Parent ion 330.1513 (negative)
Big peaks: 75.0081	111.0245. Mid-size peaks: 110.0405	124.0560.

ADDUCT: [M-H]-
FORMULA: C19H22FNO3
SMILES: c1cccc(CCC(C)(O)CNC(=O)COc2ccc(F)cc2)c1
INSTRUMENT: Orbitrap ID-X
COLLISION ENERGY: 60% (normalized)
